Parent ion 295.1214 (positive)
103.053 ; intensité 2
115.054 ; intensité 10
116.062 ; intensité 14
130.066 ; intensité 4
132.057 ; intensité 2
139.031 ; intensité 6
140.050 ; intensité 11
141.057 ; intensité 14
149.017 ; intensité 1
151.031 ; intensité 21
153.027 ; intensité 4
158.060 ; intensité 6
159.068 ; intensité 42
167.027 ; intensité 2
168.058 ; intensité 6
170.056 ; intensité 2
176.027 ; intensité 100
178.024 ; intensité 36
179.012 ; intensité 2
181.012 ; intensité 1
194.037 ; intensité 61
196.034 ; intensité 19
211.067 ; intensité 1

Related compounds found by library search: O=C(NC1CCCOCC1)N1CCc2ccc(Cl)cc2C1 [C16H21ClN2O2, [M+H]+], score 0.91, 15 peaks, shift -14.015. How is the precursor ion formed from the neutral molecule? [M+H]+. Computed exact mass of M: 294.1135. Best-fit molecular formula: C15H19ClN2O2. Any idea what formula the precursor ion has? C15H20ClN2O2+. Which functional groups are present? urea, benzene ring, aryl chloride. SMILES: O=C(NC1CCOCC1)N1CCc2ccc(Cl)cc2C1. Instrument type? Bruker timsTOF Pro 2. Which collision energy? 40 eV. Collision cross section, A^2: 170.9.
